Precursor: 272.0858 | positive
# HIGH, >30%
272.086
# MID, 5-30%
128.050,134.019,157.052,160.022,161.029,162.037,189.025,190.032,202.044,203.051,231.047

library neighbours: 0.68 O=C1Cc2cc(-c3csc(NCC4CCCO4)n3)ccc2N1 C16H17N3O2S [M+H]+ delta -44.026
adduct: [M+H]+
neutral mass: 271.0779
formula: C14H13N3OS
fragments: 231.047 C11H9N3OS+, 202.044 C10H8N3S+, 161.029 C9H7NS+, 160.022 C9H6NS+
smiles: c1(-c2ccc3c(c2)CC(=O)N3)csc(NC2CC2)n1
instrument: Bruker timsTOF Pro 2
collision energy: stepped 20/40/60 eV
ccs: 165.8
